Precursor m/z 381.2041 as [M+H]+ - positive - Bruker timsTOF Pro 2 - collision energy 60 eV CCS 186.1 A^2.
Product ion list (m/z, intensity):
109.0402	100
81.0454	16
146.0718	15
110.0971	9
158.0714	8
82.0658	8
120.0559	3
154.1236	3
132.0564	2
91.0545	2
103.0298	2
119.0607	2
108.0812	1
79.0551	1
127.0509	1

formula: C20H24N6O2
smiles: Cc1nc(C(=O)N2CCC(C3OCCC3Nc3ccc(C#N)cn3)CC2)c[nH]1
